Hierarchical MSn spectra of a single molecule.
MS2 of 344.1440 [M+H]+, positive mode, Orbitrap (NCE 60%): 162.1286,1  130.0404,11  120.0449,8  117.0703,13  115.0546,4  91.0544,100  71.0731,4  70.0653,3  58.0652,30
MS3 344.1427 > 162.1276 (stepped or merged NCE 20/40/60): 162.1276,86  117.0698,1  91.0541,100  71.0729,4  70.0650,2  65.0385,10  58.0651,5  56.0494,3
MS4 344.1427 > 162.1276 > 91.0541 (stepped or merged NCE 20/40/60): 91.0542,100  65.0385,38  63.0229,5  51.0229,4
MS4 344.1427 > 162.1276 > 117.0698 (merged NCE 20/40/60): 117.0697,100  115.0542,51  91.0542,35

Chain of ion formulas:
C18H22N3O2S+ -(C7H6N2O2S)-> C11H16N+ -(C4H9N)-> C7H7+
C18H22N3O2S+ -(C7H6N2O2S)-> C11H16N+ -(C2H7N)-> C9H9+
formula	C18H21N3O2S
smiles	CN(C)CC(Cc1ccccc1)NS(=O)(=O)c1ccc(C#N)cc1
